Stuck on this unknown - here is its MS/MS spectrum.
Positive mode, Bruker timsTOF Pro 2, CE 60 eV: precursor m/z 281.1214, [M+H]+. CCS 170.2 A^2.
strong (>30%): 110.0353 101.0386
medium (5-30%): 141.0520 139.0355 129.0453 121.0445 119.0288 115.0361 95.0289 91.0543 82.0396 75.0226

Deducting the [M+H]+ adduct from the precursor gives 281.1214 - 1.0073 = 280.1141 Da.
There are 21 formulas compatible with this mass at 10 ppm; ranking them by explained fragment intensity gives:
C13H14F2N4O +2.0 ppm, 100%
C13H17FN4S -6.0 ppm, 62%
C16H13FN4 +6.1 ppm, 62%
C8H17FN6O2S +8.4 ppm, 61%
Note: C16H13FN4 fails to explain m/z 110.0353, but C13H14F2N4O accounts for it as C4H4N3O+.
Most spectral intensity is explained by C13H14F2N4O; it sits at +2.0 ppm with RDBE 8.
What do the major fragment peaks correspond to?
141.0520 C8H7F2+, loss of C5H8N4O
121.0445 C8H6F+, loss of C5H9FN4O
115.0361 C6H5F2+, loss of C7H10N4O
110.0353 C4H4N3O+, loss of C9H11F2N
101.0386 C8H5+, loss of C5H10F2N4O
95.0289 C6H4F+, loss of C7H11FN4O
91.0543 C7H7+, loss of C6H8F2N4O; benzyl/tropylium
82.0396 C3H4N3+, loss of C10H11F2NO
75.0226 C6H3+, loss of C7H12F2N4O
Q: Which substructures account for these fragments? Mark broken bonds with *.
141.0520 *C(C)c1ccc(F)c(F)c1
115.0361 *c1ccc(F)c(F)c1
110.0353 *C(=O)Nc1cn[nH]c1
82.0396 *Nc1cn[nH]c1
Verdict: 1-[1-(3,4-difluorophenyl)ethyl]-1-methyl-3-(1H-pyrazol-4-yl)urea, formula C13H14F2N4O, SMILES CC(c1ccc(F)c(F)c1)N(C)C(=O)Nc1cn[nH]c1.
